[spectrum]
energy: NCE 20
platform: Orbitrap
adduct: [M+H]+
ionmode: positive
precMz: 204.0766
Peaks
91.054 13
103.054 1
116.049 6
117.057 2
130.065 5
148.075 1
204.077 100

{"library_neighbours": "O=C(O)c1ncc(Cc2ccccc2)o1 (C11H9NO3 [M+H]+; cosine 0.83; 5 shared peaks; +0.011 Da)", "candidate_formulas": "C10H9N3O2 (-0.8 ppm), C7H13ClF3N (+2.3 ppm), C5H10ClN7 (+3.5 ppm)", "formula": "C10H9N3O2", "rdbe": "8", "groups": "carboxylic acid, benzene ring", "smiles": "c1ccccc1-c1cn(CC(=O)O)nn1", "name": "2-(4-phenyl-1H-1,2,3-triazol-1-yl)acetic acid"}
